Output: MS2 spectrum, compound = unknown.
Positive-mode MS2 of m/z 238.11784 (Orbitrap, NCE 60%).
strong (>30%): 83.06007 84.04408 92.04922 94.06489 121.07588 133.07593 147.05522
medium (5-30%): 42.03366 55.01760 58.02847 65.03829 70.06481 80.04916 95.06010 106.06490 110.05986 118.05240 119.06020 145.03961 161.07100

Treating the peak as [M+H]+ leaves a neutral of 238.11784 - 1.0073 = 237.1106 Da.
Q: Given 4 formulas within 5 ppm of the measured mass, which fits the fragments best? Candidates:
C6H16ClN7O +0.3 ppm, 55%
C9H17F2N3S -2.4 ppm, 32%
C11H15N3O3 -3.3 ppm, 96%
C11H18ClF2N +4.1 ppm, 5%
m/z 121.07588 fits C7H9N2+ from C11H15N3O3 but has no sub-formula in C6H16ClN7O.
Since C11H15N3O3 explains more fragment intensity than any rival, it was chosen (-3.3 ppm, RDBE 6).
Fragment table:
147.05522 C8H7N2O+, loss of C3H9NO2
133.07593 C8H9N2+, loss of C3H7NO3
121.07588 C7H9N2+, loss of C4H7NO3
119.06020 C7H7N2+, loss of C4H9NO3
94.06489 C6H8N+, loss of C5H8N2O3
92.04922 C6H6N+, loss of C5H10N2O3
84.04408 C4H6NO+, loss of C7H10N2O2
83.06007 C4H7N2+, loss of C7H9NO3
58.02847 C2H4NO+, loss of C9H12N2O2
The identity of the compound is CN1C(=O)CCC(C(=O)O)C1c1ccnn1C, formula C11H15N3O3.
